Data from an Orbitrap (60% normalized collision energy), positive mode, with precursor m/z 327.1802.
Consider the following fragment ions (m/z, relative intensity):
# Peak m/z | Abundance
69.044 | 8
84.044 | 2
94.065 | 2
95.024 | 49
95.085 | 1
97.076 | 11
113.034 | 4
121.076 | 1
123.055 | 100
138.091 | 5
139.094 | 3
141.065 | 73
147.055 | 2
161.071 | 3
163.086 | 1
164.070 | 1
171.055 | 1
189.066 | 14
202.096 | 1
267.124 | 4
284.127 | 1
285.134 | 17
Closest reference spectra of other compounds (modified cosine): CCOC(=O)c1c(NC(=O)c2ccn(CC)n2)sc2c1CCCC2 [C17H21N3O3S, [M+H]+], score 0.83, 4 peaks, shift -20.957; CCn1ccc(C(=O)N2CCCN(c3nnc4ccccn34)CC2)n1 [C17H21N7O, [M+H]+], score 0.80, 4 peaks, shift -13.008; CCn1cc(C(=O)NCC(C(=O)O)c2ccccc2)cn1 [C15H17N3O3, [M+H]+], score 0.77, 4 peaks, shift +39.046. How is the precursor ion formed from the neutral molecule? [M+H]+. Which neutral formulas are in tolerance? C11H27FN6S2 (+2.0 ppm), C14H27FO7 (-3.5 ppm), C18H27FO2S (+4.1 ppm), C18H22N4O2 (-4.1 ppm); 18 CHNOPSFCl formulas within 5 ppm. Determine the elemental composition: C18H22N4O2. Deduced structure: CCCN1C(=O)CCc2cc(NC(=O)c3ccn(CC)n3)ccc21. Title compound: 1-ETHYL-N-(2-OXO-1-PROPYL-1,2,3,4-TETRAHYDROQUINOLIN-6-YL)-1H-PYRAZOLE-3-CARBOXAMIDE.
